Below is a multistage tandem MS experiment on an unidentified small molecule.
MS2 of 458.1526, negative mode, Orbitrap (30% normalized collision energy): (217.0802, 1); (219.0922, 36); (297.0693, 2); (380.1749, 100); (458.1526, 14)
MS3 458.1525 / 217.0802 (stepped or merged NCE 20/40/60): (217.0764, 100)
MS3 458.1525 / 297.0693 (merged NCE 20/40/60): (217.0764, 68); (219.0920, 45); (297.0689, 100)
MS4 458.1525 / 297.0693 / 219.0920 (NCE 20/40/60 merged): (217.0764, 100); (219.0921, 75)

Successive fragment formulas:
C26H24N3O3S-, minus C10H11NO gives C16H13N2O2S-, minus CH2O2S gives C15H11N2-
adduct	[M-H]-
formula	C26H25N3O3S
name	Pavinetant
smiles	CCC(NC(=O)c1c(NS(C)(=O)=O)c(-c2ccccc2)nc2ccccc12)c1ccccc1
